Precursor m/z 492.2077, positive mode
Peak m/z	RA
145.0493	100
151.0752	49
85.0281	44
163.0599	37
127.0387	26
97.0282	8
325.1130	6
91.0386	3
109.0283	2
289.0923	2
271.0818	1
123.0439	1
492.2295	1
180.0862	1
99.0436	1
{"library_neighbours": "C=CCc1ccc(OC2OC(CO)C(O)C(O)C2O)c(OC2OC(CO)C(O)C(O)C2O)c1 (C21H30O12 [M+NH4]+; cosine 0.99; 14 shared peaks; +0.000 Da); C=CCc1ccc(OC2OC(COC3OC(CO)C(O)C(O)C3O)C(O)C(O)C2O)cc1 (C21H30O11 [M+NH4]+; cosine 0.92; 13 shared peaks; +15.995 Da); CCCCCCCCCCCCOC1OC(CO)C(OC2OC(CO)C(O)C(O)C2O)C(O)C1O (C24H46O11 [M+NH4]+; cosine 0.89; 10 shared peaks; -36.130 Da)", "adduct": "[M+NH4]+", "formula": "C21H30O12", "fragments": "325.1130 C12H21O10+; 163.0599 C6H11O5+; 151.0752 C9H11O2+; 145.0493 C6H9O4+; 127.0387 C6H7O3+; 97.0282 C5H5O2+; 91.0386 C3H7O3+; 85.0281 C4H5O2+", "class": "Organic oxygen compounds > Organooxygen compounds > Carbohydrates and carbohydrate conjugates", "smiles": "C=CCc1ccc(OC2OC(COC3OC(CO)C(O)C(O)C3O)C(O)C(O)C2O)c(O)c1", "name": "beta-D-Glucopyranoside, 2-hydroxy-4-(2-propen-1-yl)phenyl 6-O-beta-D-glucopyranosyl-", "instrument": "Orbitrap ID-X", "collision_energy": "NCE 20%"}
